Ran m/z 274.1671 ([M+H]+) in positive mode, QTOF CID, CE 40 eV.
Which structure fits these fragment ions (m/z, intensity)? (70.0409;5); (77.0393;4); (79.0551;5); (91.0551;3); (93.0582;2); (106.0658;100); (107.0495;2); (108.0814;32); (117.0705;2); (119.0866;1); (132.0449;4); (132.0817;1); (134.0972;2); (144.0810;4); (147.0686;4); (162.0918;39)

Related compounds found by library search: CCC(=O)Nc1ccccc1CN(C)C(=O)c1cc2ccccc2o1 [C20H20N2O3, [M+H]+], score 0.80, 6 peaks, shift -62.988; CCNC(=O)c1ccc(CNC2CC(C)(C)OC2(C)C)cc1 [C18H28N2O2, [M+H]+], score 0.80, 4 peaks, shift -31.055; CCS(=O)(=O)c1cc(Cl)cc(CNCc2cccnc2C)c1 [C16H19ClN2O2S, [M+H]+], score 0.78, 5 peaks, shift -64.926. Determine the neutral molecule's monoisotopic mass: 273.1590. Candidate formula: C14H19N5O. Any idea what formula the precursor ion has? C14H20N5O+. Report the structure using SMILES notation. CC(N)C(C)C(=O)Nc1cccc(Cn2cncn2)c1.
